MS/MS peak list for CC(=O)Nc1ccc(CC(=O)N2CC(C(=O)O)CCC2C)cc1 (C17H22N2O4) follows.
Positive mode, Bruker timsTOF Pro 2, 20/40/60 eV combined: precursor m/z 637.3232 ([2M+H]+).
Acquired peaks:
106.0654:6%
126.0937:19%
144.1018:38%
148.0764:9%
301.1558:9%
319.1655:100%
Collision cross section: 251.3
